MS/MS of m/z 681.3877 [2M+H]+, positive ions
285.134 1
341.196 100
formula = C19H24N4O2
precursor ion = C38H49N8O4+
fragments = 341.196 C19H25N4O2+
groups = amide; benzene ring; pyrimidine
smiles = CCc1nc(C)ncc1C(=O)Nc1ccc(C(=O)NC(C)(C)C)cc1
instrument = Bruker timsTOF Pro 2
collision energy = 20 eV
ccs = 275.2
